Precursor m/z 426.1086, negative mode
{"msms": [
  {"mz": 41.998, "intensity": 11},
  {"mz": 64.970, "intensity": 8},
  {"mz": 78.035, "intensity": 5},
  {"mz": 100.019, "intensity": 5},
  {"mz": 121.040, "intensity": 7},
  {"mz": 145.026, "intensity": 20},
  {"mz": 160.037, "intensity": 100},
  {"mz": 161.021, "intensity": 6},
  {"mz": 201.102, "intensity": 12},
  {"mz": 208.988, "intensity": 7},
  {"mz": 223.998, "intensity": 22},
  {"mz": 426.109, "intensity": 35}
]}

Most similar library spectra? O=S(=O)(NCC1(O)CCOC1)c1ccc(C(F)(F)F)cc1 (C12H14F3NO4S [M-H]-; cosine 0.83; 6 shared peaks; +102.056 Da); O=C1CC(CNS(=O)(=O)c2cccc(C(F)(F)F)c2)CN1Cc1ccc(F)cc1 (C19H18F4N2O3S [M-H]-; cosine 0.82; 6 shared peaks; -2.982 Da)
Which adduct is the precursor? [M-H]-
State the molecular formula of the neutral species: C19H20F3N3O3S
Interpret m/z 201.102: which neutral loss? C7H6F3NO2S
Proposed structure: O=C(c1ccncc1)N1CCC(CNS(=O)(=O)c2ccc(C(F)(F)F)cc2)CC1
Instrument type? Orbitrap ID-X, MSn scans merged into one pseudo-MS2
CE: stepped or merged NCE 20/40/45/60
